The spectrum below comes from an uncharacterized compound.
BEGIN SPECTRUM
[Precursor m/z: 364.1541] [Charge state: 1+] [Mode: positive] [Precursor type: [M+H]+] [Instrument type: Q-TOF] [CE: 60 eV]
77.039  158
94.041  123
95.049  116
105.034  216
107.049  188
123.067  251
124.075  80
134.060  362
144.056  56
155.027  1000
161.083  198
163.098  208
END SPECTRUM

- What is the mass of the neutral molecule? 363.1462
- Which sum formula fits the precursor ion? C17H23ClN5O2+
- What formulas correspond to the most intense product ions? 163.098 C8H11N4+, 161.083 C8H9N4+, 155.027 C8H8ClO+, 134.060 C8H8NO+, 123.067 C5H7N4+, 107.049 C7H7O+, 105.034 C7H5O+, 77.039 C6H5+
- Give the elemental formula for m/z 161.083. C8H9N4+
- Determine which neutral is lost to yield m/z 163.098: C9H12ClNO2
- Which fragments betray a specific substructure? 107.049 = hydroxybenzyl; 77.039 = phenyl
- Formula: C17H22ClN5O2
- Degree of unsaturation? 9
- Which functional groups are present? methoxy; secondary amine; aniline nitrogen; benzene ring; pyrrolidine; pyrimidine; aryl chloride
- Connectivity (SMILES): COc1ccc(CNC2CN(c3ccnc(N)n3)CC2OC)cc1Cl
